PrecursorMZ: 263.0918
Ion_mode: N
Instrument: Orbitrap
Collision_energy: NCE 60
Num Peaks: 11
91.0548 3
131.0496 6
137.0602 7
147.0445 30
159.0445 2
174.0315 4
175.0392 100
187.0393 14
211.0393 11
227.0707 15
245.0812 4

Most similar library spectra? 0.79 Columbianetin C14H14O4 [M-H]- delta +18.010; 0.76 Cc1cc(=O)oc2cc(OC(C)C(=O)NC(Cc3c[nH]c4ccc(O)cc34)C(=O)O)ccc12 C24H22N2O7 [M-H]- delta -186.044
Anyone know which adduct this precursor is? [M-H]-
Formula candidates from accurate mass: C12H18F2O2S (-1.8 ppm), C8H9FN10 (-1.9 ppm), C14H16O5 (-2.6 ppm), C5H15F3N6OS (+4.0 ppm); 10 CHNOPSFCl formulas within 5 ppm
Neutral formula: C14H16O5
Which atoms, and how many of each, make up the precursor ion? C14H15O5-
Annotate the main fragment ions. 227.0707 C14H11O3-, 211.0393 C13H7O3-, 187.0393 C11H7O3-, 175.0392 C10H7O3-, 147.0445 C9H7O2-
Double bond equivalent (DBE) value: 7
Natural-product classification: Shikimates and Phenylpropanoids / Coumarins / Simple coumarins
Deduced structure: CC(C)(O)C(O)Cc1cc2ccc(=O)oc2cc1O
Q: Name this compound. (+)-Peusedanol
